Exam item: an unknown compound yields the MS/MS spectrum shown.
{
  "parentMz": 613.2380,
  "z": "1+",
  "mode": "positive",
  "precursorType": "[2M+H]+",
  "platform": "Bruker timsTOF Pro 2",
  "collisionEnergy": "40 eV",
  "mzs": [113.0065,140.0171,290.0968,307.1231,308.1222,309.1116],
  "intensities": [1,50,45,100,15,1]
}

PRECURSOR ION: C28H37N8O4S2+
FORMULA: C14H18N4O2S
RDBE: 8
NAME: 5-({[5-(cyclopentylmethyl)-1,3,4-oxadiazol-2-yl]amino}methyl)thiophene-3-carboxamide
SMILES: NC(=O)c1csc(CNc2nnc(CC3CCCC3)o2)c1
